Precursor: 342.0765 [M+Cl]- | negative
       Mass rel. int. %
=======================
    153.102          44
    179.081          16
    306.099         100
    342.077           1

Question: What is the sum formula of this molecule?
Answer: C15H18ClN3O2
Question: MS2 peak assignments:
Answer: 306.099 C15H17ClN3O2-, 179.081 C9H11N2O2-, 153.102 C8H13N2O-
Question: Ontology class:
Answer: Benzene and substituted derivatives / N-phenylureas
Question: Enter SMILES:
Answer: O=C(NNC(=O)C1C2CCCCC21)Nc1ccc(Cl)cc1
Question: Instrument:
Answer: Orbitrap ID-X
Question: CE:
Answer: NCE 15%
